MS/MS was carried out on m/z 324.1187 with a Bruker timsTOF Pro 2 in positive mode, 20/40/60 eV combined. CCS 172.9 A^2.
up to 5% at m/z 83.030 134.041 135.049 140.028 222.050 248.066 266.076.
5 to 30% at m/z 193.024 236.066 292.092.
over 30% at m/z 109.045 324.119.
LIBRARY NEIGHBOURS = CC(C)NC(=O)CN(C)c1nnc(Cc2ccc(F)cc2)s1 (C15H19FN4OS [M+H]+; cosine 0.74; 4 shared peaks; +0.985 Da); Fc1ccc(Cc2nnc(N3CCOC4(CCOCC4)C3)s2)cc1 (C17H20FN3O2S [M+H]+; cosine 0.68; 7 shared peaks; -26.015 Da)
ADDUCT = [M+H]+
NEUTRAL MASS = 323.1104
CANDIDATE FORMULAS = C15H18FN3O2S (+3.2 ppm), C15H21N3OS2 (-3.7 ppm), C8H15F2N9OS (+8.0 ppm), C16H19FNO3P (+8.6 ppm), C10H21N5O3S2 (+8.8 ppm); 56 CHNOPSFCl formulas within 10 ppm
FORMULA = C15H18FN3O2S
FRAGMENTS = 292.092 C14H15FN3OS+, 236.066 C11H11FN3S+, 193.024 C9H6FN2S+, 109.045 C7H6F+
DIAGNOSTIC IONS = 109.045 = fluorobenzyl
SMILES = O(C)CC1CN(c2nnc(Cc3ccc(F)cc3)s2)CCO1
